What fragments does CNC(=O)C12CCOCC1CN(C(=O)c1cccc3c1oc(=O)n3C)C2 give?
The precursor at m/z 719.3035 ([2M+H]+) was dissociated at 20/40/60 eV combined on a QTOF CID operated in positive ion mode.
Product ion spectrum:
Faint: 126.0921 [C7H12NO+]; 151.0872 [C8H11N2O+]. Moderate: 176.0346 [C9H6NO3+]; 196.1453. Intense: 167.1188 [C9H15N2O+]; 360.1562 [C18H22N3O5+].
Ion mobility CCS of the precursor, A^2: 261.5
